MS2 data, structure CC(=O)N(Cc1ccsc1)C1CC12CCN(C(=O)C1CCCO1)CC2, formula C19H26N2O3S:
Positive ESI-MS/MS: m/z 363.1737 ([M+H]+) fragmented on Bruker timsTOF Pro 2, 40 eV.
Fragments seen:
- Strong [over 30%]: 97.011
- Medium [5 to 30%]: 108.081 / 110.097 / 126.038 / 265.138
- Weak [up to 5%]: 71.049 / 77.039
CCS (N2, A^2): 185.5
